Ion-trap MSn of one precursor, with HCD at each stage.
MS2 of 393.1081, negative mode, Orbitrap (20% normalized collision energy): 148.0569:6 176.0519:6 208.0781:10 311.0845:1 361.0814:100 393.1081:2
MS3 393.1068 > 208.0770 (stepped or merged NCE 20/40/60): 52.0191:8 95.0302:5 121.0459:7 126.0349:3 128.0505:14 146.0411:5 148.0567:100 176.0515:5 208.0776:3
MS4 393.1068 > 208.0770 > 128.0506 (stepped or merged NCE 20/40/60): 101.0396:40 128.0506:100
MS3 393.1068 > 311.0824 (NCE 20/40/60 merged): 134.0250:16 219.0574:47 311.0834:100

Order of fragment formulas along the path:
C19H16F3N2O4- -(C5H6F3NO3)-> C14H10NO- -(C5H4O)-> C9H6N-
C19H16F3N2O4- -(C2H4F2O)-> C17H12FN2O3-
adduct: [M-H]-
formula: C19H17F3N2O4
smiles: COC(=O)N1CCc2ccc(F)cc2C1C(=O)Nc1cccc(OC(F)F)c1
